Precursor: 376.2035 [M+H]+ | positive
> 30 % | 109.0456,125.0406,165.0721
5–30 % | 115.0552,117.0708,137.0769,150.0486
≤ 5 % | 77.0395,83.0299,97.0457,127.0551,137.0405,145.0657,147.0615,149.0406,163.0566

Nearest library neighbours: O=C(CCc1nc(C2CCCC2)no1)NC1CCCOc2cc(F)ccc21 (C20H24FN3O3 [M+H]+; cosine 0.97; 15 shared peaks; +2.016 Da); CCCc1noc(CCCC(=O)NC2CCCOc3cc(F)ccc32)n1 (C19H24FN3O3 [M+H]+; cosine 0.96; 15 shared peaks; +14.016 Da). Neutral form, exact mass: 375.1958. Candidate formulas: C20H26FN3O3 (+1.1 ppm), C10H30ClN9O2S (+8.1 ppm), C17H27F6NO (-9.2 ppm); 61 CHNOPSFCl formulas within 10 ppm. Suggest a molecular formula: C20H26FN3O3. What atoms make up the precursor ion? C20H27FN3O3+. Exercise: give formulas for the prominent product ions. 165.0721 C10H10FO+, 125.0406 C7H6FO+, 109.0456 C7H6F+. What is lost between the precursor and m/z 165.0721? C10H17N3O2. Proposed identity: 4-(3-tert-butyl-1,2,4-oxadiazol-5-yl)-N-(8-fluoro-2,3,4,5-tetrahydro-1-benzoxepin-5-yl)butanamide. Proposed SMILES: CC(C)(C)c1noc(CCCC(=O)NC2CCCOc3cc(F)ccc32)n1. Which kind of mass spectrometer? Bruker timsTOF Pro 2. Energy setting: 60 eV. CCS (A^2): 195.0.
